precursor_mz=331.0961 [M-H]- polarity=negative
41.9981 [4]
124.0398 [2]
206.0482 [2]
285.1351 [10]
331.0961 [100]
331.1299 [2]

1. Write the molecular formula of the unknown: C16H17ClN4O2
2. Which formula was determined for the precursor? C16H16ClN4O2-
3. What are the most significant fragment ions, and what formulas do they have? 41.9981 CNO-
4. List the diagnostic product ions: 41.9981 = cyanate
5. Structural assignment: Cc1cn(-c2ccc(Cl)cc2)nc1NC(=O)C1CCNC(=O)C1
6. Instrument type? Orbitrap ID-X
7. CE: 20% (normalized)
